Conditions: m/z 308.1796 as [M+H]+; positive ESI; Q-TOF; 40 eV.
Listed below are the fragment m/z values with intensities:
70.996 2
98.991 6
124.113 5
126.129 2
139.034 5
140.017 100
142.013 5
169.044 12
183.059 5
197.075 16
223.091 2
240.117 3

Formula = C16H25N3OS
Precursor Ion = C16H26N3OS+
Fragments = 197.075 C9H13N2OS+, 183.059 C8H11N2OS+, 169.044 C7H9N2OS+, 140.017 C6H6NOS+, 139.034 C6H7N2S+, 124.113 C8H14N+
Smiles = Cc1nc(C(=O)N2CCCN(C3CCCC3)CC2)c(C)s1
